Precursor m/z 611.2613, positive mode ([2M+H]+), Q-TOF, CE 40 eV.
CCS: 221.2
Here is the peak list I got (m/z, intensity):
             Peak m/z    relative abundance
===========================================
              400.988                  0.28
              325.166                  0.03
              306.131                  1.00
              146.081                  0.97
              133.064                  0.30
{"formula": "C16H19NO5", "precursor_ion": "C32H39N2O10+", "groups": "carboxylic acid, amide, benzene ring, morpholine", "smiles": "C1OCCN(C(=O)C2CCOc3ccccc32)C1CC(=O)O"}
